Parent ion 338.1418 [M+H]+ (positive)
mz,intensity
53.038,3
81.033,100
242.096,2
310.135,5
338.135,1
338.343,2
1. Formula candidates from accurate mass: C20H20ClN3 (-0.2 ppm), C17H23NO4S (-0.8 ppm), C11H24N5O3PS (+2.3 ppm), C7H19ClF3N9O (-2.4 ppm), C10H20F5N5S (-4.3 ppm); 26 CHNOPSFCl formulas within 5 ppm
2. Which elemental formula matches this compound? C17H23NO4S
3. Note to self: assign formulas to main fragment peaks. 81.033 C5H5O+
4. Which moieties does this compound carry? sulfonamide, benzene ring, furan
5. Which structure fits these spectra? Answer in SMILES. CCOc1ccc(C(C)(C)C)cc1S(=O)(=O)NCc1ccco1
6. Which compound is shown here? 5-tert-butyl-2-ethoxy-N-(2-furylmethyl)benzenesulfonamide
7. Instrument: Orbitrap ID-X
8. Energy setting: 20% (normalized)
